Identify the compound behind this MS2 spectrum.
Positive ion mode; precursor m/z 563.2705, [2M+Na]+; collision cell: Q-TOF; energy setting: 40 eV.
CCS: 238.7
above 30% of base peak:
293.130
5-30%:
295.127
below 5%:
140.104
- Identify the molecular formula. C13H22N2O2S
- What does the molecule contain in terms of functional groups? alcohol, urea, thiophene
- Which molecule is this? 3-(1-hydroxy-4-methylpentan-2-yl)-1-[(3-methylthiophen-2-yl)methyl]urea
- Structure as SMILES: Cc1ccsc1CNC(=O)NC(CO)CC(C)C
